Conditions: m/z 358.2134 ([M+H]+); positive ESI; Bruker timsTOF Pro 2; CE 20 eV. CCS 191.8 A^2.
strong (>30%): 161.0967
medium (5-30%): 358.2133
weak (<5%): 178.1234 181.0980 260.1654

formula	C20H27N3O3
smiles	CCc1noc(C2(NC(=O)c3cccc(C(C)(C)C)c3)CCOCC2)n1
